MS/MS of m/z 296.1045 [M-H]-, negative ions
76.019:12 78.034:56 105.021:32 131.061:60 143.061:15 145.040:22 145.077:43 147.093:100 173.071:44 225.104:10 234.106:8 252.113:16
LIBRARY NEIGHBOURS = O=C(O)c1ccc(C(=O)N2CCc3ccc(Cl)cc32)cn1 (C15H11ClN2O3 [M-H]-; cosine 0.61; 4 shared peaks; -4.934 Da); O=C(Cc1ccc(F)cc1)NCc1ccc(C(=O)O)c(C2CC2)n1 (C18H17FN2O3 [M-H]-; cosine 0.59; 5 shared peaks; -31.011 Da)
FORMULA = C16H15N3O3
SMILES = Cc1ccnc(NC(=O)c2cccc(C(=O)O)n2)c1C1CC1
INSTRUMENT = Bruker timsTOF Pro 2
COLLISION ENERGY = 40 eV
CCS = 194.8
